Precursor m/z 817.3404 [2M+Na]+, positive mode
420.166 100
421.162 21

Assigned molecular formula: C20H23N5O4
Which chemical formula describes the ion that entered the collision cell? C40H46N10NaO8+
MS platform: Bruker timsTOF Pro 2
Energy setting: 20 eV
